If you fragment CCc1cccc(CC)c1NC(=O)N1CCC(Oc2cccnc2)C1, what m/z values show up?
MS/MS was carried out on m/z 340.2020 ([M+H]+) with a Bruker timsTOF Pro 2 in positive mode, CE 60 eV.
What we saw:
70.066 : 0.08 <C4H8N+>; 77.039 : 0.02 <C6H5+>; 78.034 : 0.11 <C5H4N+>; 92.050 : 0.03 <C6H6N+>; 96.045 : 1.00 <C5H6NO+>; 119.073 : 0.04 <C8H9N+>; 120.045 : 0.25 <C7H6NO+>; 120.081 : 0.04 <C8H10N+>; 133.053 : 0.06 <C8H7NO+>; 143.074 : 0.03 <C10H9N+>; 158.098 : 0.06 <C11H12N+>; 163.051 : 0.03 <C8H7N2O2+>
Ion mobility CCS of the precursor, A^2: 184.8
